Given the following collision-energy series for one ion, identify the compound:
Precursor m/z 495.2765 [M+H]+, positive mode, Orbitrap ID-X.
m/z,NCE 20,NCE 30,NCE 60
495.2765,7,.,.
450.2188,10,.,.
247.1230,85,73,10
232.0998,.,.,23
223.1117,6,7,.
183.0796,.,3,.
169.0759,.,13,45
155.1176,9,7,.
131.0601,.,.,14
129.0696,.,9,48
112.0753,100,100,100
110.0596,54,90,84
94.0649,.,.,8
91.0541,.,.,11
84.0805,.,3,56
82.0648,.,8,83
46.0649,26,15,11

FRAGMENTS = 247.1230 C17H15N2+, 232.0998 C16H12N2+, 169.0759 C11H9N2+, 129.0696 C10H9+, 112.0753 C6H10NO+, 110.0596 C6H8NO+, 91.0541 C7H7+, 84.0805 C5H10N+
FORMULA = C31H34N4O2
SMILES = CCC(=C(c1ccc(OCCNCC=CC(=O)N(C)C)cc1)c1ccc2[nH]ncc2c1)c1ccccc1
